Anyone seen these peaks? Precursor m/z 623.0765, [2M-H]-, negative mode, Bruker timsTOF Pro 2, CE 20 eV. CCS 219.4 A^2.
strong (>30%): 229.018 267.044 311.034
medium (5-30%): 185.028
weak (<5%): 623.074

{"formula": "C12H12N2O6S", "smiles": "COc1ccc(S(=O)(=O)Nc2cnoc2)cc1CC(=O)O"}
